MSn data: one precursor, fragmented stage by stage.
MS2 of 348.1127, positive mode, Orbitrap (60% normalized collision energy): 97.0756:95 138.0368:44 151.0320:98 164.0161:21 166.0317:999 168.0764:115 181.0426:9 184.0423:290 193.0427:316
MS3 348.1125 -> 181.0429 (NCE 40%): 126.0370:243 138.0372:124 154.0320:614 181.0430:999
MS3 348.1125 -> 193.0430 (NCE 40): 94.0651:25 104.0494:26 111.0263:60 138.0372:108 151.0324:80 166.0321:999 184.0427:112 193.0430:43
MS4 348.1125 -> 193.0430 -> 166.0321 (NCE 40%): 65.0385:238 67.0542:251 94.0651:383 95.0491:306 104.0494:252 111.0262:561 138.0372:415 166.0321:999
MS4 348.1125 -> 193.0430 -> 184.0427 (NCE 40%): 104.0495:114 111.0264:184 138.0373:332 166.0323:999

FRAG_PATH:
C15H18N5O3S+ -(C7H9N3O2)-> C8H9N2OS+
C15H18N5O3S+ -(C6H9N3O2)-> C9H9N2OS+ -(CHN)-> C8H8NOS+
- Which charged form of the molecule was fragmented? [M+H]+
- Deduce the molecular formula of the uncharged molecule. C15H17N5O3S
- Propose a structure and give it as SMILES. Cc1sc2nc(CN3CCN4C(=O)NC(=O)C4C3)[nH]c(=O)c2c1C
